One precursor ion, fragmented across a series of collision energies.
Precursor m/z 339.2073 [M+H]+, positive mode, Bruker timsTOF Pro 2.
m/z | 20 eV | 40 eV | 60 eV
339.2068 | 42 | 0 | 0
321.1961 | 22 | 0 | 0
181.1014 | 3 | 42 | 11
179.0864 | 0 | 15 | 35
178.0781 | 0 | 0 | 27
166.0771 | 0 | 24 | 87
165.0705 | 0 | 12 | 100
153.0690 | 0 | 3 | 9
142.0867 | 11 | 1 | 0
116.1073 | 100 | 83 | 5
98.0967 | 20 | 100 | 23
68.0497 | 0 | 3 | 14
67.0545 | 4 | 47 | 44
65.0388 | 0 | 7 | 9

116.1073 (C6H14NO+) is most intense at low collision energy but is overtaken by 165.0705 (C13H9+) at high collision energy.
1. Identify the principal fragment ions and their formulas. 321.1961 C21H25N2O+; 181.1014 C14H13+; 179.0864 C14H11+; 178.0781 C14H10+; 166.0771 C13H10+; 165.0705 C13H9+; 142.0867 C7H12NO2+; 116.1073 C6H14NO+
2. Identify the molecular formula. C21H26N2O2
3. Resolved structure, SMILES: CN(CC1CC(O)C1)C(=O)NCCc1cccc(-c2ccccc2)c1
